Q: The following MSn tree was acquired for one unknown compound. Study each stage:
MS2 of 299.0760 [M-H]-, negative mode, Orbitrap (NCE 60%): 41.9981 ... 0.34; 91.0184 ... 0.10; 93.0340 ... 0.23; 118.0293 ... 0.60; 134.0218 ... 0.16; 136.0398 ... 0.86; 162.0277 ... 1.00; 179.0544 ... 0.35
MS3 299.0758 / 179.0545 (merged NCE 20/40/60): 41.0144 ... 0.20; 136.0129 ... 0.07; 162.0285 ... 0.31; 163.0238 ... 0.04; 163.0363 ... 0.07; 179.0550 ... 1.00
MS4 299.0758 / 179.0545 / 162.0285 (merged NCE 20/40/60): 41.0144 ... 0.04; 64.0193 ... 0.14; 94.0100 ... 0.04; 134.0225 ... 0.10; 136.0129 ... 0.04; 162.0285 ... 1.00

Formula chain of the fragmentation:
C12H10F3N4O2-, minus C7H4O2 gives C5H6F3N4-, minus H3N gives C5H3F3N3-
Formula: C12H11F3N4O2
Smiles: c1cccc(C(=O)NC(C)c2nc(C(F)(F)F)n[nH]2)c1O
